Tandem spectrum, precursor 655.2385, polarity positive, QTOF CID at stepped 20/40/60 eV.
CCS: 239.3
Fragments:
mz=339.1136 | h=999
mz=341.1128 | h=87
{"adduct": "[2M+Na]+", "formula": "C17H20N2O2S", "precursor_ion": "C34H40N4NaO4S2+", "fragments": "339.1136 C17H20N2NaO2S+", "rdbe": "9"}
